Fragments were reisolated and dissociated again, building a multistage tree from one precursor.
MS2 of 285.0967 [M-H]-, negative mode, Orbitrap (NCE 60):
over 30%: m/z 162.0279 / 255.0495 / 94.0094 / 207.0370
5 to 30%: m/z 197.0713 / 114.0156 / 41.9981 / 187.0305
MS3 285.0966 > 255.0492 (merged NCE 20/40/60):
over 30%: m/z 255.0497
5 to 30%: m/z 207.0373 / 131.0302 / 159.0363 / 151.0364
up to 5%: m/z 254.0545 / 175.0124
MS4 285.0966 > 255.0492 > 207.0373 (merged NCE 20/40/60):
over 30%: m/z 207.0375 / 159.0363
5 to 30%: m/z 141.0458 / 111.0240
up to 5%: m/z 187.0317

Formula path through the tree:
C12H12F3N4O- -(C2H6)-> C10H6F3N4O- -(FHN2)-> C10H5F2N2O-
Q: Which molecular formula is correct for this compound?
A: C12H13F3N4O
Q: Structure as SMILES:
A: CCC(C)C1=NN(c2ccc(C(F)(F)F)nn2)C(=O)C1
